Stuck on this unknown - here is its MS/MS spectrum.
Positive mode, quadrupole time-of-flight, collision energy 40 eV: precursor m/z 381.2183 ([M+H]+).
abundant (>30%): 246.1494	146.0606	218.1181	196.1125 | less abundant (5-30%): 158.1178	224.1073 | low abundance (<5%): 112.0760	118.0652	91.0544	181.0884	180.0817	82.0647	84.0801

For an [M+H]+ ion, the uncharged species has mass 381.2183 - 1.0073 = 380.2110 Da.
51 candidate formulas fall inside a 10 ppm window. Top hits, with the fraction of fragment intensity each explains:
C16H28N8OS +0.9 ppm, 93%
C23H28N2O3 +2.7 ppm, 98%
C17H29N6O2P +5.4 ppm, 96%
C16H25FN8O2 +6.8 ppm, 97%
best_formula=C23H28N2O3 ppm_error=+2.7 rdbe=11
Taking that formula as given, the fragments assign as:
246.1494 C15H20NO2+, loss of C8H9NO
218.1181 C13H16NO2+, loss of C10H13NO
196.1125 C14H14N+, loss of C9H15NO3
158.1178 C8H16NO2+, loss of C15H13NO
146.0606 C9H8NO+, loss of C14H21NO2
Cleavage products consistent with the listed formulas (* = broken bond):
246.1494 *C(c1ccccc1)N1CCC(C(=O)OCC)CC1
218.1181 *OC(=O)C1CCN(C(*)c2ccccc2)CC1
158.1178 *N1CCC(C(=O)OCC)CC1
146.0606 *C(*)C(=O)Nc1ccc(C)cc1
The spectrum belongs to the C23H28N2O3 compound CCOC(=O)C1CCN(C(C(=O)Nc2ccc(C)cc2)c2ccccc2)CC1.
